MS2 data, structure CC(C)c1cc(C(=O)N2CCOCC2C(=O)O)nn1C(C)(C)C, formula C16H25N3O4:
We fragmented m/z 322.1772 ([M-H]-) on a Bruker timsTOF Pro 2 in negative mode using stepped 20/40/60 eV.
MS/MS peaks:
Mz: [322.178,209.130,165.140,149.109,109.078,108.082]
intensity: [561,999,659,258,296,148]
label: ["C16H24N3O4-",null,"C10H17N2-","C9H13N2-","C6H9N2-","C7H10N-"]
CCS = 185.7
